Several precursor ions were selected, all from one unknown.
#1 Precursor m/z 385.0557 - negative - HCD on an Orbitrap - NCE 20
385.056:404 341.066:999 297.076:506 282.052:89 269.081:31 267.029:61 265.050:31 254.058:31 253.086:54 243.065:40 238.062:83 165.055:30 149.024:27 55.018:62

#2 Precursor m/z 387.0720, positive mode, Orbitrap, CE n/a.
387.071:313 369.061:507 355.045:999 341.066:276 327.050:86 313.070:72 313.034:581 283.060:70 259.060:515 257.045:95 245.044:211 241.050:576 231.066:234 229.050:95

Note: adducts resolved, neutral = 386.0630 from 385.0557 as [M-H]-, 386.0647 from 387.0720 as [M+H]+.
FORMULA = C19H14O9
FRAGMENTS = from the [M+H]+ precursor, 369.061 C19H13O8+; 355.045 C18H11O8+; 341.066 C18H13O7+; 327.050 C17H11O7+; 313.034 C16H9O7+
CLASS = Organic oxygen compounds > Organooxygen compounds
SMILES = COc1cc(C)c2c(c1C=O)Oc1c(c(C)c(O)c3c1C(O)OC3=O)OC2=O
NAME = Stictic acid
REPORTED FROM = Lobaria pulmonaria, Stereocaulon alpinum, among others
